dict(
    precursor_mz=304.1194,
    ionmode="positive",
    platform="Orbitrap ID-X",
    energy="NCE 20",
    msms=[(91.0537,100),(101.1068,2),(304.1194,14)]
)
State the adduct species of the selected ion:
[M+H]+
Neutral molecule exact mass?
303.1120
Best-fit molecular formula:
C17H13N5O
2D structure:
O=c1c2nnn(Cc3ccccc3)c2ncn1-c1ccccc1
